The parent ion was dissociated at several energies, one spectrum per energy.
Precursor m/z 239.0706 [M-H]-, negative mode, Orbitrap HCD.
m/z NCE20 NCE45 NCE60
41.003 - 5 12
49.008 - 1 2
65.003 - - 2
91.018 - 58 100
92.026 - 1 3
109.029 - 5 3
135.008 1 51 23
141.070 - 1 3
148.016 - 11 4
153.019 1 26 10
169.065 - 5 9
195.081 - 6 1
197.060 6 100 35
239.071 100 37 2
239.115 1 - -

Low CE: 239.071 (C15H11O3-) most intense. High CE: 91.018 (C6H3O-) most intense.
1. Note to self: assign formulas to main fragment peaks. 197.060 C13H9O2-, 148.016 C8H4O3-, 135.008 C7H3O3-, 91.018 C6H3O-, 41.003 C2HO-
2. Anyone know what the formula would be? C15H12O3
3. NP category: Shikimates and Phenylpropanoids; Flavonoids
4. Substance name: 7-hydroxyflavanone
5. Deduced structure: O=C1CC(c2ccccc2)Oc2cc(O)ccc21
